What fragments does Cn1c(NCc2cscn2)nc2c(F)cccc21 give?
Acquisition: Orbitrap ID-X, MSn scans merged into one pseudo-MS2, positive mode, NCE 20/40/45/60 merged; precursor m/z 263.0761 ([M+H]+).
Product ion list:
productMz: [44.9794, 70.9949, 98.0058, 116.0164, 151.0539, 164.0618, 166.0775, 263.0761]
int: [54, 60, 85, 39, 22, 34, 55, 100]
